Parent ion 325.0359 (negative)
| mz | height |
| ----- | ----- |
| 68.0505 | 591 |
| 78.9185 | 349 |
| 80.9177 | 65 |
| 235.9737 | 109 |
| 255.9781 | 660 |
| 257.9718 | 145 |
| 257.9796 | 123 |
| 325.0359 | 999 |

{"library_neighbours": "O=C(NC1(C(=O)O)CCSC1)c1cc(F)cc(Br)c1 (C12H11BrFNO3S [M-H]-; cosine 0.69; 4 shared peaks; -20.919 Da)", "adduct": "[M-H]-", "neutral_mass": "326.0430", "formula": "C14H16BrFN2O", "fragments": "255.9781 C10H8BrFNO-; 235.9737 C10H7BrNO-; 78.9185 Br-; 68.0505 C4H6N-", "smiles": "c1(Br)ccc(CCCNC(=O)C(C)(C)C#N)c(F)c1", "instrument": "Bruker timsTOF Pro 2", "collision_energy": "20 eV", "ccs": "169.8"}
